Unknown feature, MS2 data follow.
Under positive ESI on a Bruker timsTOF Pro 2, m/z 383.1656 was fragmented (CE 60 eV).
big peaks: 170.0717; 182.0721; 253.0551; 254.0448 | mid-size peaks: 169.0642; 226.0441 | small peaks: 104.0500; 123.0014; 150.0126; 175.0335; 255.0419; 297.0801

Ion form [M+H]+; neutral M computed as 383.1656 - 1.0073 = 382.1583.
Within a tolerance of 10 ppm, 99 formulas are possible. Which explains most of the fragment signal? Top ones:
C16H23FN6O2S -1.0 ppm, 84%
C19H22N6OS +1.9 ppm, 85%
C18H24ClFN4O2 +3.0 ppm, 85%
C15H30N2O5S2 -3.4 ppm, 80%
C17H24FN4O3P +3.4 ppm, 85%
Coverage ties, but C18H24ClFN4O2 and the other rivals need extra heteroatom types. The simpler C19H22N6OS is right (+1.9 ppm; RDBE 12).
Key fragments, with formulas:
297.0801 C15H13N4OS+, loss of C4H10N2
253.0551 C13H9N4S+, loss of C6H14N2O
226.0441 C12H8N3S+, loss of C7H15N3O
150.0126 C6H4N3S+, loss of C13H19N3O
123.0014 C5H3N2S+, loss of C14H20N4O
Matched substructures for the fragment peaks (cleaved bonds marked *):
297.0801 *CCNC(=O)c1csc(-c2cnn(-c3ccccc3)c2)n1
226.0441 *c1csc(-c2cnn(-c3ccccc3)c2)n1
150.0126 *c1csc(-c2cnn(*)c2)n1
What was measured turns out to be O=C(NCCN1CCNCC1)c1csc(-c2cnn(-c3ccccc3)c2)n1, i.e. C19H22N6OS.
